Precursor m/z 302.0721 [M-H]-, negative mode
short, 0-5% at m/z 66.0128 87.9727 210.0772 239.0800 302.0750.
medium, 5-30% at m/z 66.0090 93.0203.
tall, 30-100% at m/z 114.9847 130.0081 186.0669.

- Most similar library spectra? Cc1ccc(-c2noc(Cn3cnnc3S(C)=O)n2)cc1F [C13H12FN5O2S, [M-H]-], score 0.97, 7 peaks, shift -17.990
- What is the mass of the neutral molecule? 303.0790
- Formula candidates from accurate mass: C13H19ClNO3P (+0.9 ppm), C13H13N5O2S (+1.3 ppm), C10H17ClF3N3S (+3.3 ppm), C7H16Cl2FN7O (+5.4 ppm), C14H14N3O3P (+6.9 ppm); 48 CHNOPSFCl formulas within 10 ppm
- Proposed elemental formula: C13H13N5O2S
- Assign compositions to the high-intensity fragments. 130.0081 C3H4N3OS-, 66.0090 C2N3-
- What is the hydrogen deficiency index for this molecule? 10
- In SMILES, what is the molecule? Cc1cccc(-c2noc(Cn3cnnc3S(C)=O)n2)c1
- MS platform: Bruker timsTOF Pro 2
- CE: stepped 20/40/60 eV
- CCS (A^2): 174.4
